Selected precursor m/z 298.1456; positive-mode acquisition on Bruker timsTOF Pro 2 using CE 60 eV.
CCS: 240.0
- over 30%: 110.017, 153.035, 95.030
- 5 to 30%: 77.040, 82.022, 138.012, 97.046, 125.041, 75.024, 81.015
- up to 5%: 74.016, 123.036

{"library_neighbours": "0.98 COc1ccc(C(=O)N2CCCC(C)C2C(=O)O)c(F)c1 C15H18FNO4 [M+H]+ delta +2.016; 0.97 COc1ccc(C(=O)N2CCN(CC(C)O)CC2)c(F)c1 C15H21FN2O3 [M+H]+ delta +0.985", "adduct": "[M+H]+", "candidate_formulas": "C15H20FNO4 (+2.3 ppm), C15H23NO3S (-5.2 ppm), C9H21FN5O3P (+5.8 ppm), C12H24FNO4S (-9.0 ppm); 25 CHNOPSFCl formulas within 10 ppm", "formula": "C15H20FNO4", "precursor_ion": "C15H21FNO4+", "fragments": "153.035 C8H6FO2+, 138.012 C7H3FO2+, 125.041 C7H6FO+, 110.017 C6H3FO+, 97.046 C6H6F+, 95.030 C6H4F+, 82.022 C5H3F+, 81.015 C5H2F+", "smiles": "COc1ccc(C(=O)N(CC(=O)O)CC(C)(C)C)c(F)c1"}
